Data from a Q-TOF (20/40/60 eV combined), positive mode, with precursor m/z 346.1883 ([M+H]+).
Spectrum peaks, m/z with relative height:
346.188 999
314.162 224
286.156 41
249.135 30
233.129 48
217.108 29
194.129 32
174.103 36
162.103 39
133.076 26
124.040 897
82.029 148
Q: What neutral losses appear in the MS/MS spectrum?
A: CH4O (methanol) to 314.162
Q: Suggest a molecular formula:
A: C17H23N5O3
Q: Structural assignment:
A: COCc1n[nH]c(C2CN(C(=O)c3nc(C)oc3C)CC2C2CC2)n1
